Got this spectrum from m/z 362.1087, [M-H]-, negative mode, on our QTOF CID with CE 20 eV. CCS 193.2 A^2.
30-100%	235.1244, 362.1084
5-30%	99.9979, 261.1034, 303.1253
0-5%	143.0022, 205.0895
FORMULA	C19H17N5OS
RDBE	14
GROUPS	urea; benzene ring; indole
SMILES	O=C(NCC(c1ccccc1)c1c[nH]c2ccccc12)Nc1nncs1
